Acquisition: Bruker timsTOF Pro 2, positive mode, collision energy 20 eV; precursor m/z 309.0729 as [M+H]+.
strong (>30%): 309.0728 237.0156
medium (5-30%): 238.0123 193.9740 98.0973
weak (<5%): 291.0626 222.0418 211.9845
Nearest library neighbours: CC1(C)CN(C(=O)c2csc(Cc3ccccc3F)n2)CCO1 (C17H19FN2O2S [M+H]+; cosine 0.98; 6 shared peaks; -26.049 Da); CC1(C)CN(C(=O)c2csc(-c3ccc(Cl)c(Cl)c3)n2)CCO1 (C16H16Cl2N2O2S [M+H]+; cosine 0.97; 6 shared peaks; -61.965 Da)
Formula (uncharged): C14H16N2O2S2
What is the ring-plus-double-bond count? 8
Can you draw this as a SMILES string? CC1(C)CN(C(=O)c2csc(-c3cccs3)n2)CCO1
